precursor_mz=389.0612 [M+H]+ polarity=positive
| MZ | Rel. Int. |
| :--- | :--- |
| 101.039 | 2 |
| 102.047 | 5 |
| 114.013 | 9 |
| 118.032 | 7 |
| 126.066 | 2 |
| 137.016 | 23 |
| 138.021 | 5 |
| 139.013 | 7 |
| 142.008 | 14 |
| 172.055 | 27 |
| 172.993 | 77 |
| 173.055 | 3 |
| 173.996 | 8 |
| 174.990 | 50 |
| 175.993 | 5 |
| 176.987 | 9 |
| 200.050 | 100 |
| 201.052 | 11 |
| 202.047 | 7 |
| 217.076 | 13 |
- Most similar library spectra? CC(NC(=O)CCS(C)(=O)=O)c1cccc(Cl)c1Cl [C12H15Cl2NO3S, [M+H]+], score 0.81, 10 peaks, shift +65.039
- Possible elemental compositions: C12H9N10O4P (-1.7 ppm), C18H13FN2O5S (+2.6 ppm), C15H18Cl2N4O2S (+3.0 ppm), C13H8N8O7 (+6.0 ppm); 218 CHNOPSFCl formulas within 10 ppm
- Provide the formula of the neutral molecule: C15H18Cl2N4O2S
- Major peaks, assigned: 172.993 C8H7Cl2+, 172.055 C6H10N3OS+, 142.008 C4H4N3OS+, 137.016 C8H6Cl+, 114.013 C3H4N3S+
- Name: N-[1-(2,4-dichlorophenyl)ethyl]-2-{[4-(2-methoxyethyl)-4H-1,2,4-triazol-3-yl]sulfanyl}acetamide
- Resolved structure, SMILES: COCCn1cnnc1SCC(=O)NC(C)c1ccc(Cl)cc1Cl
- MS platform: Bruker timsTOF Pro 2
- Which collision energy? 40 eV
- CCS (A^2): 190.4
